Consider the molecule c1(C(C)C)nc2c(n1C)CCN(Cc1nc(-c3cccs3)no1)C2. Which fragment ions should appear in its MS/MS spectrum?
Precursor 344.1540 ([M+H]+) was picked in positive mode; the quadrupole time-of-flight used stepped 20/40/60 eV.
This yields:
151.124  100, 344.155  85, 192.150  24, 136.100  13, 135.092  11, 137.017  8
Collision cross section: 172.0
